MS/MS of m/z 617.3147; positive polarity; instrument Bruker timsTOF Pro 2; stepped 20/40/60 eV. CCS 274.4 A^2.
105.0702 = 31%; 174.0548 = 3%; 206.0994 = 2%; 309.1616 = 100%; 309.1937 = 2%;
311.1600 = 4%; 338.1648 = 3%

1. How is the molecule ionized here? [2M+H]+
2. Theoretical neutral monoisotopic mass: 308.1525
3. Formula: C19H20N2O2
4. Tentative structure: Cc1ccc(CN(C)C(=O)c2ccc3c(c2)CCC(=O)N3)cc1
